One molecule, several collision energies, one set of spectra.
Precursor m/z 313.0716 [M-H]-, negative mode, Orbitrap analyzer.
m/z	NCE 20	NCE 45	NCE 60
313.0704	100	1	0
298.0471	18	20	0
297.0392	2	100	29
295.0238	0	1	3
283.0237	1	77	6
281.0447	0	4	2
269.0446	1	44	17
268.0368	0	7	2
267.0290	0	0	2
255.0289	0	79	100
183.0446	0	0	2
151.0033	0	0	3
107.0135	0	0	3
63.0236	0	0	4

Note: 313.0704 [C17H13O6-] is the top peak at low CE, replaced by 255.0289 [C14H7O5-] once the energy is high.
FRAGMENTS: 298.0471 C16H10O6-; 297.0392 C16H9O6-; 283.0237 C15H7O6-; 269.0446 C15H9O5-; 255.0289 C14H7O5-
FORMULA: C17H14O6
NP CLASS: Shikimates and Phenylpropanoids; Flavonoids
NAME: 4'-METHYLCHRYSOERIOL
SMILES: COc1ccc(-c2cc(=O)c3c(O)cc(O)cc3o2)cc1OC
